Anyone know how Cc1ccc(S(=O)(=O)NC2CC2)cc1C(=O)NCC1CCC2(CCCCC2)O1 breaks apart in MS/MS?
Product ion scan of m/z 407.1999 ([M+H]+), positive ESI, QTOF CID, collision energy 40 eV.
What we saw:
High (over 30%):
238.0539
Mid (5 to 30%):
93.0698, 107.0856, 135.1173, 146.0969, 240.0510
Low (up to 5%):
67.0541, 79.0542, 91.0544, 118.0418, 129.0699, 131.0734
CCS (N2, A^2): 206.3
